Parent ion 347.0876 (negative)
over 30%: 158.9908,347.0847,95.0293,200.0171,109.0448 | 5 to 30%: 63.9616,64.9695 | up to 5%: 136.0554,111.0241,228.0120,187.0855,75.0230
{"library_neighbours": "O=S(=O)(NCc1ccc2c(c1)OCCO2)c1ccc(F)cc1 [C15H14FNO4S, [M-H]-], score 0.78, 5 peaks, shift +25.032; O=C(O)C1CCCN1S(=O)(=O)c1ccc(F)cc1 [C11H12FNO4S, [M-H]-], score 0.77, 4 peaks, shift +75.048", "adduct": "[M-H]-", "candidate_formulas": "C17H17FN2O3S (+1.4 ppm), C14H22Cl2N4S (+1.9 ppm), C15H22FO4PS (-3.4 ppm); 52 CHNOPSFCl formulas within 5 ppm", "formula": "C17H17FN2O3S", "groups": "lactam, sulfonamide, benzene ring, aryl fluoride", "smiles": "Cc1ccc(N2CCC(NS(=O)(=O)c3cccc(F)c3)C2=O)cc1", "name": "3-FLUORO-N-[1-(4-METHYLPHENYL)-2-OXOPYRROLIDIN-3-YL]BENZENE-1-SULFONAMIDE", "instrument": "Orbitrap ID-X", "collision_energy": "NCE 20/30/60 merged"}
